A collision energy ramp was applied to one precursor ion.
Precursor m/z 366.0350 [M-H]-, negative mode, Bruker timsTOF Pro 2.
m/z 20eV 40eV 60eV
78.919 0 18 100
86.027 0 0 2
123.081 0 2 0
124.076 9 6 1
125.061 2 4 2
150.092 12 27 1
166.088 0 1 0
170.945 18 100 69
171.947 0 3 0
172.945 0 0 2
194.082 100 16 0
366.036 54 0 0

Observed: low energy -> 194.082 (C10H12NO3-) base peak; high energy -> 78.919 (Br-) base peak.
FORMULA: C16H18BrNO4
SMILES: O=C(NCC(Oc1ccc(Br)cc1)C(=O)O)C1CC=CCC1
